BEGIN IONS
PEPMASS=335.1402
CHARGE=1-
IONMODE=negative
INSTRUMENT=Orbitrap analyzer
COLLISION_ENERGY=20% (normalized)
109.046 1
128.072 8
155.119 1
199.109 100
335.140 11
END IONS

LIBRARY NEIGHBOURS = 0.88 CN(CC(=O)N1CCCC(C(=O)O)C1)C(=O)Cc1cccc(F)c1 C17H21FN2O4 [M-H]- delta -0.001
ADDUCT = [M-H]-
CANDIDATE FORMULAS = C20H20N2O3 (+0.2 ppm), C13H20N8OS (-1.8 ppm), C17H21FN2O4 (-3.2 ppm), C8H23F2N6O4P (-3.5 ppm), C15H29ClN2S2 (+4.2 ppm); 27 CHNOPSFCl formulas within 5 ppm
FORMULA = C17H21FN2O4
FRAGMENTS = 199.109 C9H15N2O3-, 128.072 C6H10NO2-
SMILES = CN(CC(=O)N1CCCC(C(=O)O)C1)C(=O)Cc1ccccc1F
